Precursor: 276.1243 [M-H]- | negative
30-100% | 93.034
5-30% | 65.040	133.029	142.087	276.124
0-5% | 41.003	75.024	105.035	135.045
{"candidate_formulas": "C15H19NO4 (+0.6 ppm), C8H19N7O2S (-1.9 ppm), C12H20FNO5 (-3.5 ppm), C8H16F5N5 (-3.6 ppm), C16H15N5 (-4.2 ppm); 8 CHNOPSFCl formulas within 5 ppm", "formula": "C15H19NO4", "fragments": "142.087 C7H12NO2-; 133.029 C8H5O2-; 93.034 C6H5O-", "smiles": "CC1CCCN(C(=O)COc2ccccc2)C1C(=O)O", "instrument": "Orbitrap ID-X, MSn scans merged into one pseudo-MS2", "collision_energy": "stepped or merged NCE 20/30/40/60"}
